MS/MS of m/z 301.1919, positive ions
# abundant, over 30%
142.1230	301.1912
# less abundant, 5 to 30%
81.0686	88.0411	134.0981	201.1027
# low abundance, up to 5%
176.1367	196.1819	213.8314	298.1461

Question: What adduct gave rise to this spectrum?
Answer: [M+H-CH3OH]+
Question: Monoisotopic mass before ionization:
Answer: 332.2100
Question: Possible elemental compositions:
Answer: C19H28N2O3 (+2.5 ppm), C17H25FN6 (-4.9 ppm), C14H26F2N6O (-8.4 ppm), C24H28O (-9.6 ppm); 19 CHNOPSFCl formulas within 10 ppm
Question: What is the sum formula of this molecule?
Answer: C19H28N2O3
Question: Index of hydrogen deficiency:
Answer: 7
Question: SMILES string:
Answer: COC(C)(CNC(=O)N1CCOCC2(CCC2)C1)c1ccccc1
Question: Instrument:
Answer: Bruker timsTOF Pro 2
Question: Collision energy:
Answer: 20/40/60 eV combined
Question: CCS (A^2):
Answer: 179.1
